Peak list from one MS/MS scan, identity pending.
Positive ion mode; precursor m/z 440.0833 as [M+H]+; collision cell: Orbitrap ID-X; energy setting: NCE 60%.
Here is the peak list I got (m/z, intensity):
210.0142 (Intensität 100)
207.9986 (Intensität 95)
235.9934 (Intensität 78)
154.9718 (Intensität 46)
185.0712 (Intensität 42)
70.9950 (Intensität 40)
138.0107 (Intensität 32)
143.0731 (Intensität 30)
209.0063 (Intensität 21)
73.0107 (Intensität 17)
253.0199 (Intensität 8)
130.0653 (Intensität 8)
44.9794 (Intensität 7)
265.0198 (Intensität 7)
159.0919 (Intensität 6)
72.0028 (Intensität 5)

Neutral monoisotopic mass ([M+H]+): 440.0833 - 1.0073 = 439.0760 Da
formula_candidates=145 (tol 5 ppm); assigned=C22H18ClN3O3S; error=+0.6 ppm; rdbe=15
Assigned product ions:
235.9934 C11H7ClNOS+, loss of C11H12N2O2
210.0142 C10H9ClNS+, loss of C12H10N2O3
207.9986 C10H7ClNS+, loss of C12H12N2O3
185.0712 C11H9N2O+, loss of C11H10ClNO2S
143.0731 C10H9N+, loss of C12H10ClN2O3S
Substructures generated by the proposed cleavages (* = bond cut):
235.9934 *C(=O)c1sc(-c2ccccc2Cl)nc1C
210.0142 *c1sc(-c2ccccc2Cl)nc1C
207.9986 *c1sc(-c2ccccc2Cl)nc1C
143.0731 *C(*)Cc1c[nH]c2ccccc12
Formula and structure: C22H18ClN3O3S; Cc1nc(-c2ccccc2Cl)sc1C(=O)NC(Cc1c[nH]c2ccccc12)C(=O)O
No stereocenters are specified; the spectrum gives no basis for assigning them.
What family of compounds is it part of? Amino acids, peptides, and analogues
